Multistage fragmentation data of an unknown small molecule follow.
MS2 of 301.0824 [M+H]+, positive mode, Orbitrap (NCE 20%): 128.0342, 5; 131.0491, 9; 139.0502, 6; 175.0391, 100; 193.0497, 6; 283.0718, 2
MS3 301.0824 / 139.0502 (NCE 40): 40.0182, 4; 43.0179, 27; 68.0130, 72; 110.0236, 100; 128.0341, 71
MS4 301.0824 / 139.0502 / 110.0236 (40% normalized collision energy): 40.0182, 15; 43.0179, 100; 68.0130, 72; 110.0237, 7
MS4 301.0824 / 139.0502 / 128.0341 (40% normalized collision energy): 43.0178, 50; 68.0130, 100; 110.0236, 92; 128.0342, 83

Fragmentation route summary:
C15H13N2O5+, minus C9H6O3 gives C6H7N2O2+, minus CH3N gives C5H4NO2+
What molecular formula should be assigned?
C15H12N2O5
Can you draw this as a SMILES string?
Cc1ocnc1C(=O)NCc1c(C(=O)O)oc2ccccc12
